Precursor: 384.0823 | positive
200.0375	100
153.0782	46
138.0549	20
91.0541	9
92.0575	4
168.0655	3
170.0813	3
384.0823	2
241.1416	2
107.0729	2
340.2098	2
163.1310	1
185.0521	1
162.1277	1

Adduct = [M+H]+
Formula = C16H15F2N3O4S
Fragments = 200.0375 C8H10NO3S+, 153.0782 C8H11NO2+, 138.0549 C7H8NO2+
Rdbe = 10
Smiles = c1(OC)c(OC)ccnc1C[S+]([O-])c1nc2ccc(OC(F)F)cc2[nH]1
Name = pantoprazole
Instrument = Orbitrap ID-X
Collision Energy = NCE 15
